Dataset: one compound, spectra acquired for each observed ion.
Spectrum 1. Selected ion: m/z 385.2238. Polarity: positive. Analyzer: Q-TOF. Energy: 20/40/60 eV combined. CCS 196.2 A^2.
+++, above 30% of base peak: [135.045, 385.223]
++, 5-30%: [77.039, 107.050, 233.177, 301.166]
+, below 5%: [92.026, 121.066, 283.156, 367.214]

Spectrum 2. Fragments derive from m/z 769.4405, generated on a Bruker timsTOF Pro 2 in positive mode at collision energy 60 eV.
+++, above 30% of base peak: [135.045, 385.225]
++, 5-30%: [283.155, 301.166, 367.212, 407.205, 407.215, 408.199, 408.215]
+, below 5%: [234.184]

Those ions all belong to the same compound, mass 384.2165 from 385.2238 as [M+H]+; 384.2166 from 769.4405 as [2M+H]+.
Neutral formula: C21H28N4O3
Can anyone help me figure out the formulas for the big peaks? from the [M+H]+ precursor, 301.166 C16H21N4O2+; 233.177 C13H21N4+; 135.045 C8H7O2+; 107.050 C7H7O+; 77.039 C6H5+
Annotated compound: 4-methoxy-N-[3-(1-pentanoylpiperidin-3-yl)-1H-pyrazol-4-yl]benzamide
Resolved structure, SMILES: O(C)c1ccc(C(=O)Nc2c[nH]nc2C2CCCN(C(=O)CCCC)C2)cc1
